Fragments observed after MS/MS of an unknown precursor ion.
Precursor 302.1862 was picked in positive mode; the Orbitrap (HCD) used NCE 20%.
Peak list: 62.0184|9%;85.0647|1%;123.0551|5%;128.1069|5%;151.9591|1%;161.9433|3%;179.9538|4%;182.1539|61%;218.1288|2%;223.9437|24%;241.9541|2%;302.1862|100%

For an [M+H]+ ion, the uncharged species has mass 302.1862 - 1.0073 = 301.1789 Da.
There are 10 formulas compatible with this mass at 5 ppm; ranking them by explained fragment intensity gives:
C17H23N3O2 -0.3 ppm, 63%
C14H24FN3O3 -4.1 ppm, 62%
C10H20FN9O +4.8 ppm, 11%
Fragment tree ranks C17H23N3O2 first (-0.3 ppm, RDBE 8).
Main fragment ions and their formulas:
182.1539 C11H20NO+, loss of C6H4N2O
128.1069 C7H14NO+, loss of C10H10N2O
Substructure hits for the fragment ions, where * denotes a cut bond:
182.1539 *CC1CCCN(CC2CCCO2)C1
The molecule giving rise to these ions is N#Cc1ccnc(OCC2CCCN(CC3CCCO3)C2)c1 (C17H23N3O2).
